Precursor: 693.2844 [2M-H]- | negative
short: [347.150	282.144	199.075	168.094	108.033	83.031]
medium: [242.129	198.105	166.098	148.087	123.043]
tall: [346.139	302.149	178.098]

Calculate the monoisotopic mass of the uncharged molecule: 347.1457
Which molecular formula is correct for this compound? C15H20F3N3O3
What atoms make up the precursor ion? C30H39F6N6O6-
Any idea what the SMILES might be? CC(C)Cn1cc(C(=O)N2CC(C(=O)O)CC(C(F)(F)F)C2)cn1
Compound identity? rac-(3R,5S)-1-[1-(2-methylpropyl)-1H-pyrazole-4-carbonyl]-5-(trifluoromethyl)piperidine-3-carboxylic acid
Instrument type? Bruker timsTOF Pro 2
CE: 60 eV
CCS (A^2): 249.6
